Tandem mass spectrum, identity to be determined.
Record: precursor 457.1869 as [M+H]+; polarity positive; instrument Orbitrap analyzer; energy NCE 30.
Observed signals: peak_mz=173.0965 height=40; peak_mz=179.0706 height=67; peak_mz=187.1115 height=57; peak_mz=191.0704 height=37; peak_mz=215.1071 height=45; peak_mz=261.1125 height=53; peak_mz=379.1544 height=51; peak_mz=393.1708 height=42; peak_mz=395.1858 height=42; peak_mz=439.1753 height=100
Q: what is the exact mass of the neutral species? 456.1784. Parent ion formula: C25H29O8+. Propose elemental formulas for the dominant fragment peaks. 439.1753 C25H27O7+; 395.1858 C24H27O5+; 393.1708 C24H25O5+; 379.1544 C23H23O5+; 261.1125 C15H17O4+; 215.1071 C14H15O2+; 187.1115 C13H15O+; 179.0706 C10H11O3+. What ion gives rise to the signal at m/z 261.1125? C15H17O4+. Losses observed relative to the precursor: H2O (water) to 439.1753. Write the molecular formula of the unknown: C25H28O8. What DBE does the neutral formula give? 12. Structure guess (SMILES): O1C(=O)C=C2C3(C)OC(C4OC24C1(C)C)C1(C)C3CC2(C)C(=C)C13C(=O)OC(C)C3(O)C2=O.
